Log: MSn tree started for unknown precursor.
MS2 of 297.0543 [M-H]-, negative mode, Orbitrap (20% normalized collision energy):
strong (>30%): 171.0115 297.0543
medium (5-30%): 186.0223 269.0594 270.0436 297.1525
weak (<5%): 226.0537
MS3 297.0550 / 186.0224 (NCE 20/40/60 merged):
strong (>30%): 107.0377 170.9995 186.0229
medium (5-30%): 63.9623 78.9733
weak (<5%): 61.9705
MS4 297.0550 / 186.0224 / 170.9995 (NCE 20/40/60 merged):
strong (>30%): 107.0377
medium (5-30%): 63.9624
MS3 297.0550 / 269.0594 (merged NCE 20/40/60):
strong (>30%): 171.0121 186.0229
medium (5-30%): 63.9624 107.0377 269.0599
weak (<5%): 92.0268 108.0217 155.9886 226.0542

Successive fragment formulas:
C12H13N2O5S-, minus C5H5NO2 gives C7H8NO3S-, minus CH3 gives C6H5NO3S-
C12H13N2O5S-, minus CO gives C11H13N2O4S-
formula: C12H14N2O5S
smiles: COc1ccc(S(=O)(=O)NC2CCC(=O)NC2=O)cc1
